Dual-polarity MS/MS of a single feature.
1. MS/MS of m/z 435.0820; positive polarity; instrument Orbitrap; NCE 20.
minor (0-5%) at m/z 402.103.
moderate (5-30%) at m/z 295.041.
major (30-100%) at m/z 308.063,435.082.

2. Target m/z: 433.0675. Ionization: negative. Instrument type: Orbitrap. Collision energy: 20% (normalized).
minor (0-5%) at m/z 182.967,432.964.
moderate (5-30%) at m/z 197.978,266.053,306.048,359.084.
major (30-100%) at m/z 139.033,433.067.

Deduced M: 434.0747 from 435.0820 as [M+H]+; 434.0748 from 433.0675 as [M-H]-.
Q: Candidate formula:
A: C18H19ClN6OS2
Q: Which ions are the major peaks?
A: from the [M+H]+ precursor, 308.063 C12H14N5OS2+, 295.041 C12H12ClN4OS+
Q: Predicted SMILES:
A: S(Cc1nnc(SCC(=O)Nc2cccc(Cl)c2)n1C)c1nc(C)cc(C)n1
